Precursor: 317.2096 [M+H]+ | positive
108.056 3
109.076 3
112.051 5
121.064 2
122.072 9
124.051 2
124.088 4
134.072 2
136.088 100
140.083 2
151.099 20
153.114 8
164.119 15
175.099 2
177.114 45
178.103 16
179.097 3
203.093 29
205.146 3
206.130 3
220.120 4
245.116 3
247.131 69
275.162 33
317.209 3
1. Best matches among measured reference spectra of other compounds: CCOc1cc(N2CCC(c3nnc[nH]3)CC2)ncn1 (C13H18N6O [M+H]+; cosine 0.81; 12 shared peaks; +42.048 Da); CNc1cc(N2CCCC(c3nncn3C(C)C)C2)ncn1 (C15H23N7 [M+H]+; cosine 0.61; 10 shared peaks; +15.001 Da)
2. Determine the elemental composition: C16H24N6O
3. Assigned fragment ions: 275.162 C13H19N6O+, 247.131 C11H15N6O+, 177.114 C9H13N4+, 164.119 C9H14N3+, 153.114 C7H13N4+, 151.099 C7H11N4+, 136.088 C7H10N3+, 122.072 C6H8N3+
4. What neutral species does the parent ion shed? C3H6 (propene) to 275.162
5. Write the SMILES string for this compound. CCOc1cc(N2CCCC(c3nncn3C(C)C)C2)ncn1
6. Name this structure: 4-ethoxy-6-{3-[4-(propan-2-yl)-4H-1,2,4-triazol-3-yl]piperidin-1-yl}pyrimidine
7. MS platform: Bruker timsTOF Pro 2
8. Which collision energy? 40 eV
